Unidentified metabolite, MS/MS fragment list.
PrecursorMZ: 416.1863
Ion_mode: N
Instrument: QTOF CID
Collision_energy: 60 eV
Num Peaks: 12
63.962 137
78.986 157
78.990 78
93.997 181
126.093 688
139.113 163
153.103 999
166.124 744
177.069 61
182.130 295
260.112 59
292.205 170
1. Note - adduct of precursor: [M+HCOO]-
2. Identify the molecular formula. C17H29N3O4S
3. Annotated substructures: amide; sulfonamide; pyrrolidine
4. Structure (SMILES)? CS(=O)(=O)N1CCC(CNC(=O)C2CN(C(=O)C3CCCCC3)C2)C1
5. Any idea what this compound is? 1-cyclohexanecarbonyl-N-[(1-methanesulfonylpyrrolidin-3-yl)methyl]azetidine-3-carboxamide
